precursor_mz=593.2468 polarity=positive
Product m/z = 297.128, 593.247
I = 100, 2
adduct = [2M+H]+
formula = C14H20N2O3S
instrument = Bruker timsTOF Pro 2
collision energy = 20 eV
ccs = 223.6
